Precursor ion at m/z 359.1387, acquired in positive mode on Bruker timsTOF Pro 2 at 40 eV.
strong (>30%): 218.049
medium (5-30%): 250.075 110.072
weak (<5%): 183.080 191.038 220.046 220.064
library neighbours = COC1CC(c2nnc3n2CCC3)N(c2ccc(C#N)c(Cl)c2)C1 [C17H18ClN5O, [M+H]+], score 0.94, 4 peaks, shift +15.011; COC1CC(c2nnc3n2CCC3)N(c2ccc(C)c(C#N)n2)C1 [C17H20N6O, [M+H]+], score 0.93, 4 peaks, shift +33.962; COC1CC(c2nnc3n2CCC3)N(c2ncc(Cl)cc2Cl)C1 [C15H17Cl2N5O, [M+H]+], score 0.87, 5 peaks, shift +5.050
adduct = [M+H]+
formula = C17H19ClN6O
fragments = 250.075 C12H13ClN3O+, 218.049 C11H9ClN3+, 110.072 C5H8N3+
smiles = COC1CC(c2nnc3n2CCC3)N(c2ncc(Cl)c(C)c2C#N)C1
